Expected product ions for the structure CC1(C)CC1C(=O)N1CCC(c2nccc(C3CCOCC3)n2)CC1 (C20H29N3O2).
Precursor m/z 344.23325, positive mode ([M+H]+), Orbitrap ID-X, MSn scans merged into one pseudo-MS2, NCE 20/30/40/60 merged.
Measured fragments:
**BIG PEAKS** 231.14923 [C14H19N2O+]	248.17555 [C14H22N3O+]
**MID-SIZE PEAKS** 97.06457 [C6H9O+]	127.12265	148.09943 [C9H12N2+]	157.07595 [C10H9N2+]	171.09169 [C11H11N2+]	185.10732 [C12H13N2+]	199.12293 [C13H15N2+]
**SMALL PEAKS** 41.03857 [C3H5+]	119.06033 [C7H7N2+]	120.06816 [C7H8N2+]	172.09954 [C11H12N2+]	173.10738 [C11H13N2+]	213.13866 [C14H17N2+]	246.16000 [C14H20N3O+]
